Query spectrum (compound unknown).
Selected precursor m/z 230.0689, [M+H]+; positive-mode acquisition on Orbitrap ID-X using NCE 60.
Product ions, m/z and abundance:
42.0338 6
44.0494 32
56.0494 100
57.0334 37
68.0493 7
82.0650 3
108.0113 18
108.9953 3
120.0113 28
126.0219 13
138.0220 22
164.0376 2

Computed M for [M+H]+: 230.0689 - 1.0073 = 229.0616
Against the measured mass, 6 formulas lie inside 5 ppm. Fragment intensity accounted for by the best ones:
C8H12N3O3P 0.0 ppm, 75%
C6H15NO6S -1.7 ppm, 96%
C7H8FN5O3 +2.2 ppm, 77%
C7H16FNO2S2 +4.3 ppm, 82%
In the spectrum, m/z 138.0220 is attributed to C3H8NO3S+ from C6H15NO6S, which C7H16FNO2S2 cannot reproduce.
Final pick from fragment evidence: C6H15NO6S, at -1.7 ppm, RDBE 0.
Formulas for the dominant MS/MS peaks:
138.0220 C3H8NO3S+, loss of C3H8O3
120.0113 C3H6NO2S+, loss of C3H10O4
57.0334 C3H5O+, loss of C3H11NO5S
56.0494 C3H6N+, loss of C3H10O6S
44.0494 C2H6N+, loss of C4H10O6S
Molecule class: Organic acids and derivatives > Organic sulfonic acids and derivatives > Organosulfonic acids and derivatives
What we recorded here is TES, with formula C6H15NO6S and SMILES O=S(=O)(O)CCNC(CO)(CO)CO.
